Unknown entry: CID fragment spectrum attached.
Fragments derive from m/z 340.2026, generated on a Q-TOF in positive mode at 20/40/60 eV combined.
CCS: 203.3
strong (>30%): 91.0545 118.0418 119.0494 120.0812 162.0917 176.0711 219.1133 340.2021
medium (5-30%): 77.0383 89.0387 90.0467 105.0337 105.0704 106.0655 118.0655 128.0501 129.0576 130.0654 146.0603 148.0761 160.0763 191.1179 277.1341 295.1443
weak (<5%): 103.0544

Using [M+H]+, the arithmetic 340.2026 - 1.0073 gives 339.1953 Da for M.
Elemental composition C20H25N3O2 (+1.9 ppm, RDBE 10), picked from 29 formulas within 10 ppm.
Main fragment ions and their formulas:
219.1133 C12H15N2O2+, loss of C8H11N
162.0917 C10H12NO+, loss of C10H14N2O
120.0812 C8H10N+, loss of C12H16N2O2
119.0494 C8H7O+, loss of C12H19N3O
91.0545 C7H7+, loss of C13H19N3O2; benzyl/tropylium
The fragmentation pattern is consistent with CCc1ccccc1NC(=O)CNC(=O)c1ccc(CN(C)C)cc1, formula C20H25N3O2.
